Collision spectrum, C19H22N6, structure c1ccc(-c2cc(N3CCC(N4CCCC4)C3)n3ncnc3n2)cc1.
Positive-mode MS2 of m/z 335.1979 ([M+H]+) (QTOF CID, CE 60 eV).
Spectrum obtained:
#mass;Abund;assignment
103.0429;63;
171.0662;81;C9H7N4+
197.0851;64;
225.0975;64;
236.0945;100;C13H10N5+
254.0813;7;
265.0596;7;
CCS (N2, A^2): 254.6
